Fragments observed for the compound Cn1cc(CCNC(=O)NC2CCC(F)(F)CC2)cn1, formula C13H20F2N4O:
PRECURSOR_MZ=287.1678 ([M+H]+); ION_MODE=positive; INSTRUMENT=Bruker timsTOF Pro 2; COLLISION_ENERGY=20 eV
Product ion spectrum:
<mz_values>109.0768 116.0876 126.1033 136.0940 152.0825 267.1624 287.1687</mz_values>
<intensity_values>1.00 0.02 0.34 0.04 0.19 0.05 0.19</intensity_values>
